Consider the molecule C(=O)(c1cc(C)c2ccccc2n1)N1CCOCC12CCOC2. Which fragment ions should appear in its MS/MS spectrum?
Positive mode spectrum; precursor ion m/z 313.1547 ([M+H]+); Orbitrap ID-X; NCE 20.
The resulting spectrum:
# DOMINANT, > 30 %
83.0490 313.1549
# INTERMEDIATE, 5–30 %
126.0913 160.0757 188.0707 213.1024 231.1130
